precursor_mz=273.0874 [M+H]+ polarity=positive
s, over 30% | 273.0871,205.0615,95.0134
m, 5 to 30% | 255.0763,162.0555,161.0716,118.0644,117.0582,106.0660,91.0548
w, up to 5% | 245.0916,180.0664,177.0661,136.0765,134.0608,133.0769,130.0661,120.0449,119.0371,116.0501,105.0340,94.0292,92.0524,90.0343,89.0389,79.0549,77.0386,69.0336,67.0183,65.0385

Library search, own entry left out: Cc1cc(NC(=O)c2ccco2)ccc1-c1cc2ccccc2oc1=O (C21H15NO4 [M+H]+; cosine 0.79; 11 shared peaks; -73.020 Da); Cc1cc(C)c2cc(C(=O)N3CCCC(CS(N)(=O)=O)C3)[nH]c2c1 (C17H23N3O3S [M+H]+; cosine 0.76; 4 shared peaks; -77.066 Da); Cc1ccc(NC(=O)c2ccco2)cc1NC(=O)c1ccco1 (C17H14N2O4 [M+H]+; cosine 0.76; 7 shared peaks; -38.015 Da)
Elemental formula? C14H12N2O4
Elemental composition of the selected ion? C14H13N2O4+
Structure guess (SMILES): O=C(Nc1cccc(N2CCOC2=O)c1)c1ccco1
Instrument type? Bruker timsTOF Pro 2
Collision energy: stepped 20/40/60 eV
CCS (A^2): 156.7
